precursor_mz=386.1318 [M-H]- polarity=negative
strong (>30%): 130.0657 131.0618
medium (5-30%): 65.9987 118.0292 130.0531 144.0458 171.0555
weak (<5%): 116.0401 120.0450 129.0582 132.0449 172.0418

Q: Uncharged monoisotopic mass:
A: 387.1394
Q: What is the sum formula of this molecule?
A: C20H19F2N3O3
Q: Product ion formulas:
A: 171.0555 C10H7N2O-; 144.0458 C9H6NO-; 131.0618 C8H7N2-; 118.0292 C7H4NO-; 65.9987 C3NO-
Q: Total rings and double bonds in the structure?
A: 12
Q: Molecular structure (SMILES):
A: Cc1ccc(-n2[nH]c(C(=O)NCc3cccc(OCC(F)F)c3)cc2=O)cc1
Q: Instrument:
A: Bruker timsTOF Pro 2
Q: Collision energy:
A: 60 eV
Q: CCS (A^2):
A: 194.0
